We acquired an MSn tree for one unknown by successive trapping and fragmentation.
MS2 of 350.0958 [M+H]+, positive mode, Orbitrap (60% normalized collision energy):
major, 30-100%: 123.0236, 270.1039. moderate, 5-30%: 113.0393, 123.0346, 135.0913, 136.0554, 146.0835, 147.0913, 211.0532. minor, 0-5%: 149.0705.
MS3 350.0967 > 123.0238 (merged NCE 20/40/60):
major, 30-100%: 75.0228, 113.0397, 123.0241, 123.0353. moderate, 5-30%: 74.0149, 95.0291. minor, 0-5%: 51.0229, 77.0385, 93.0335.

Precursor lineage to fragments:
C16H17FN3O3S+ -(C9H13N3O2S)-> C7H4FO+
formula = C16H16FN3O3S
smiles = c1c(F)cccc1C(=O)Nc1cc2c(cc1C)N(C)S(=O)(=O)N2C
